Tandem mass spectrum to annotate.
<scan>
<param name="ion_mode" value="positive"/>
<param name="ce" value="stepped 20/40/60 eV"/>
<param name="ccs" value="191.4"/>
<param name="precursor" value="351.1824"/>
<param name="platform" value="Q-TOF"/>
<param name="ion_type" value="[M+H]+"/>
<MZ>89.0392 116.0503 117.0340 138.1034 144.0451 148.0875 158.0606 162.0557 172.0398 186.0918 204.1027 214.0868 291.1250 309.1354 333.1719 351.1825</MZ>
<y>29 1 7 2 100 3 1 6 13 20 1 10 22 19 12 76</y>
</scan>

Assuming [M+H]+, subtracting the adduct gives 351.1824 - 1.0073 = 350.1751 Da for the neutral.
Entry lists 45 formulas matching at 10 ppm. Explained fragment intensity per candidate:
C13H22N10S +0.5 ppm, 95%
C11H24FN8O2P +2.1 ppm, 97%
C18H27N2O3P -2.3 ppm, 100%
C20H22N4O2 +2.4 ppm, 100%
C13H19FN10O +6.8 ppm, 100%
Candidate C20H22N4O2 preferred (+2.4 ppm, RDBE 12); candidates such as C18H27N2O3P achieve the same coverage only with more heteroatom kinds.
Diagnostic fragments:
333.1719 C20H21N4O+, loss of water (H2O)
309.1354 C17H17N4O2+, loss of propene (C3H6)
291.1250 C17H15N4O+, loss of C3H8O
214.0868 C13H12NO2+, loss of C7H11N3
186.0918 C12H12NO+, loss of C8H11N3O
172.0398 C10H6NO2+, loss of C10H17N3
144.0451 C9H6NO+, loss of C11H17N3O
Matched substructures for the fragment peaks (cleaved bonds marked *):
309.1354 *Oc1nc(C(=O)Nc2cc3n(n2)CCCC3)cc2ccccc12
291.1250 *c1nc(C(=O)Nc2cc3n(n2)CCCC3)cc2ccccc12
214.0868 *C(=O)c1cc2ccccc2c(OCCC)n1
186.0918 *c1cc2ccccc2c(OCCC)n1
The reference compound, N(C(=O)c1cc2ccccc2c(OCCC)n1)c1cc2n(n1)CCCC2, has the formula C20H22N4O2.
